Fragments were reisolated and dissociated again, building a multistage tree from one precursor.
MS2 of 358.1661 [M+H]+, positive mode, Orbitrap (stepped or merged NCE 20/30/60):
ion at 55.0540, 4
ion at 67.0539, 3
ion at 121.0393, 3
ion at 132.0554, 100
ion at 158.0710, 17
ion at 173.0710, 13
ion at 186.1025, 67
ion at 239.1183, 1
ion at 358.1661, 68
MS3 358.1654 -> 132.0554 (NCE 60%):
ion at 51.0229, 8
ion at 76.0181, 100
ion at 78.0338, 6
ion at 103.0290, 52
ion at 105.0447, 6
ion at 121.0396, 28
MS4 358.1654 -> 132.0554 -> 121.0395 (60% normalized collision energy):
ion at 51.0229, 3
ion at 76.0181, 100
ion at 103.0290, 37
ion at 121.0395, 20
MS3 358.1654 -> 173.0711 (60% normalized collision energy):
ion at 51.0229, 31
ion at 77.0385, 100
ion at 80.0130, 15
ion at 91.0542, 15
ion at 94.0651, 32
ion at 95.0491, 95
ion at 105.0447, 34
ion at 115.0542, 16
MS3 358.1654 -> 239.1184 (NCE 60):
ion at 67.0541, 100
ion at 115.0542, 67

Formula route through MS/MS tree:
C21H20N5O+ -(C14H14N2O)-> C7H6N3+
C21H20N5O+ -(C11H11N3)-> C10H9N2O+
C21H20N5O+ -(C6H5N3)-> C15H15N2O+
Q: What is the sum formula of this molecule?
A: C21H19N5O
Q: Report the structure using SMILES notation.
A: N#Cc1ccnc(N2CCC(n3nc(-c4ccccc4)ccc3=O)CC2)c1
